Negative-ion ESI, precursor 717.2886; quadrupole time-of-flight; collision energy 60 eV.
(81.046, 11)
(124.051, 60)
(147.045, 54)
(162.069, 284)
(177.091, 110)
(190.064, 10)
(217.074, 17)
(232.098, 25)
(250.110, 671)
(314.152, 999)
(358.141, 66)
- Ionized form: [2M-H]-
- What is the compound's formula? C18H21N3O5
- State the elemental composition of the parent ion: C36H41N6O10-
- Tentative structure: COc1cc2c(cc1OC)C(CC(=O)O)N(C(=O)Cn1cccn1)CC2
